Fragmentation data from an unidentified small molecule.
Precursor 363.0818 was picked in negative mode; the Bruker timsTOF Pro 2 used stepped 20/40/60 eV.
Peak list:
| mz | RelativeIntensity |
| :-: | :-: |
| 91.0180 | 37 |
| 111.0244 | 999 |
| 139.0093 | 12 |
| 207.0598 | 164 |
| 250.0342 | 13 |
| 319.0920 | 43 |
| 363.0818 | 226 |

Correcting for [M-H]-, the parent compound comes out at 363.0818 + 1.0073 = 364.0891 Da.
Formula: C17H17FN2O4S, -0.6 ppm, RDBE 10 (one of 139 candidates at 10 ppm).
Interpretation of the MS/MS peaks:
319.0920 C16H16FN2O2S-, loss of carbon dioxide (CO2)
207.0598 C10H11N2OS-, loss of C7H5FO3
91.0180 C6H3O-, loss of C11H13FN2O3S
For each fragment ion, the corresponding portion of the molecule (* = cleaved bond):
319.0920 *C1CCCN1C(=O)c1sc(COc2ccc(F)cc2)nc1C
207.0598 *Cc1nc(C)c(C(=O)N2CCCC2*)s1
91.0180 *Oc1ccc(*)cc1
Compound: (2R)-1-{2-[(4-fluorophenoxy)methyl]-4-methyl-1,3-thiazole-5-carbonyl}pyrrolidine-2-carboxylic acid. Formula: C17H17FN2O4S. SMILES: Cc1nc(COc2ccc(F)cc2)sc1C(=O)N1CCCC1C(=O)O.
Closely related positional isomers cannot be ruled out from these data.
